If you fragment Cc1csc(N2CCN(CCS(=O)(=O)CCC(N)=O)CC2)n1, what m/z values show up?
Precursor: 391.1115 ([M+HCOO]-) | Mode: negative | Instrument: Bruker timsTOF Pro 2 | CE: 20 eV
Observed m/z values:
274.068|100
345.104|6
275.078|3
